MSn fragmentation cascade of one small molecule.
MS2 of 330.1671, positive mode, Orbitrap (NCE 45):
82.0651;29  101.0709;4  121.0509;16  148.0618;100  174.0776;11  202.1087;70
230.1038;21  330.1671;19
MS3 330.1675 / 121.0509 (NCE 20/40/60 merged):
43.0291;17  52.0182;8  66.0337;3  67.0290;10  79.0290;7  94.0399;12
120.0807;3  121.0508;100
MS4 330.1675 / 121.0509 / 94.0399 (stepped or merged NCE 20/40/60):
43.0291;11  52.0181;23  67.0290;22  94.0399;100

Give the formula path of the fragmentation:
C15H20N7O2+, minus C10H15N3O2 gives C5H5N4+, minus CHN gives C4H4N3+
1. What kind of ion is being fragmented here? [M+H]+
2. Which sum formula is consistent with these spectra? C15H19N7O2
3. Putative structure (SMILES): O=C1CN(C(=O)C2CCN(c3ccc4nncn4n3)CC2)CCN1
